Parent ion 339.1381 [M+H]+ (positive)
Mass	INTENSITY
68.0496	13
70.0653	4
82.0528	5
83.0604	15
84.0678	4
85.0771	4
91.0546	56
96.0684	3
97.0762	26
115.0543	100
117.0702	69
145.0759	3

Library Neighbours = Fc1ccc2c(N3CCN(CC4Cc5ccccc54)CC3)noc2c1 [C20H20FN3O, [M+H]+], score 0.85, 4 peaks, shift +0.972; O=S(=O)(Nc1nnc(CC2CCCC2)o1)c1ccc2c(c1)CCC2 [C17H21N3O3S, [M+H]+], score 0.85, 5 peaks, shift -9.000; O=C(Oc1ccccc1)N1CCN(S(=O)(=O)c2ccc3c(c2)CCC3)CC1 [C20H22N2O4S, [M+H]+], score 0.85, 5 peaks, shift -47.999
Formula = C16H22N2O4S
Smiles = c1cc(S(=O)(=O)N2CCN(C(=O)COC)CC2)cc2c1CCC2
Instrument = Bruker timsTOF Pro 2
Collision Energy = 60 eV
Ccs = 179.1
